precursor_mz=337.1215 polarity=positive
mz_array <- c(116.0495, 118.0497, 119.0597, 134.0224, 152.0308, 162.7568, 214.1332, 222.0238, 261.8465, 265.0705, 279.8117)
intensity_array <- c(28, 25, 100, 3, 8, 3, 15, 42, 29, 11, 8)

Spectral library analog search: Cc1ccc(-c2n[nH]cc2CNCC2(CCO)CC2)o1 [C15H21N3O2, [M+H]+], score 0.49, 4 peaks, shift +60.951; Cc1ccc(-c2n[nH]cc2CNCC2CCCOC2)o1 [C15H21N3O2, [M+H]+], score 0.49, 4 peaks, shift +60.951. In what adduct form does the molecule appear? [M+H]+. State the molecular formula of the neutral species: C16H20N2O4S. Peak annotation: 116.0495 C8H6N+. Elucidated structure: Cc1nc(S(=O)(=O)NC2(C)CCOCC2)c(-c2ccccc2)o1. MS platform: Bruker timsTOF Pro 2. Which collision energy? 20/40/60 eV combined. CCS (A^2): 252.1.
